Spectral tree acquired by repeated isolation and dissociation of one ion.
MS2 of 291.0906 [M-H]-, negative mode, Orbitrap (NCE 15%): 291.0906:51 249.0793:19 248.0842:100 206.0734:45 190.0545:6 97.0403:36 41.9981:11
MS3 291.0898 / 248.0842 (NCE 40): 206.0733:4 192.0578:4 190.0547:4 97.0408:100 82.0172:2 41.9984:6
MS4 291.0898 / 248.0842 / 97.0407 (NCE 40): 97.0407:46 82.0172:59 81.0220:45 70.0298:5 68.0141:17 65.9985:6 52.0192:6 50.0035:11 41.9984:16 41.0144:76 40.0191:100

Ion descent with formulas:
C13H12FN4O3-, minus CHNO gives C12H11FN3O2-, minus C8H6FNO gives C4H5N2O-
Neutral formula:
C13H13FN4O3
Annotation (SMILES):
Cc1cc(NC(=O)CNc2ccc(F)c(C(N)=O)c2)no1
